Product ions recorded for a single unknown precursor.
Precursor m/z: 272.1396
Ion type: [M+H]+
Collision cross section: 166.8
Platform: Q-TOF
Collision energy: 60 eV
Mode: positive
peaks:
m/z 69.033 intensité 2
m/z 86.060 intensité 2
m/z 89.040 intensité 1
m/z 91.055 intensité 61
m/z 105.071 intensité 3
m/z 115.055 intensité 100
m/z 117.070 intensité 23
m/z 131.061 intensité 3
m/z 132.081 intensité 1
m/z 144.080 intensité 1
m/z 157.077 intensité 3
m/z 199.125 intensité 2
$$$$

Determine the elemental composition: C15H17N3O2
Give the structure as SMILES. CC(C)(C(N)=O)c1nc(-c2ccc3c(c2)CCC3)no1
